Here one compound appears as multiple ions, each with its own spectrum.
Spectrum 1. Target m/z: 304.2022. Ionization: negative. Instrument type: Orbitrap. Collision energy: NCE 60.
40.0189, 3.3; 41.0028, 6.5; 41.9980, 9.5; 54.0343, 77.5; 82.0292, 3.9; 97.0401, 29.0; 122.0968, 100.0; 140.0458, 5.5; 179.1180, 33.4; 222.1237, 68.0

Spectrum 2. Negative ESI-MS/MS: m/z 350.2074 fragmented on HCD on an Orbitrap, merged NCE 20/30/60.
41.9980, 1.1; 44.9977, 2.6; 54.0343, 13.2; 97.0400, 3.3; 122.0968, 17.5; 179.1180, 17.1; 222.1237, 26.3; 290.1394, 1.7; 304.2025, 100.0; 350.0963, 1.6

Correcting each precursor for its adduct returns 305.2095 from 304.2022 as [M-H]-; 305.2092 from 350.2074 as [M+HCOO]-.
Question: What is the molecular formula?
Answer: C17H27N3O2
Question: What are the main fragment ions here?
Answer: from the [M-H]- precursor, 222.1237 C11H16N3O2-; 179.1180 C10H15N2O-; 140.0458 C5H6N3O2-; 41.9980 CNO-
Question: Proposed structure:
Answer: CNc1cc(=O)n(C2CCCCC2)c(=O)n1C1CCCCC1
